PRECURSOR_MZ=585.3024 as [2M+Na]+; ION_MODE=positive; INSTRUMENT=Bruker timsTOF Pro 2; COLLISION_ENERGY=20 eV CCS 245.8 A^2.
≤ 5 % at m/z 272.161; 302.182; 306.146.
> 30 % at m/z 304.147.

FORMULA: C14H23N3OS
